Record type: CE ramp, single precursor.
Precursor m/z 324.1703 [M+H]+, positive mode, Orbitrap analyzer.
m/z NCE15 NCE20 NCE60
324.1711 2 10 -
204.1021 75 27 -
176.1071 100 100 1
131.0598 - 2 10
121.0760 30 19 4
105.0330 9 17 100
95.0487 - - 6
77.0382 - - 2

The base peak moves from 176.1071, C11H14NO+, at the lowest energy to 105.0330, C7H5O+, at the highest.
- Which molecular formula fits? C19H21N3O2
- Assigned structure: CC(C)C(NC(=O)c1ccccc1)C(=O)NN=Cc1ccccc1
